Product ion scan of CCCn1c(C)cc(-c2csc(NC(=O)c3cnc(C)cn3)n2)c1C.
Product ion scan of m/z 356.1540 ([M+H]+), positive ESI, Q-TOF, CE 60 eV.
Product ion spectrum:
S [30-100%] | 93.0448
M [5-30%] | 192.0596	220.0522	218.0388	205.0305	219.0459	132.0809	150.0374	206.0751	118.0650	161.1178	193.0681	119.0705	66.0339	178.0538	151.0397	160.1124	204.0232
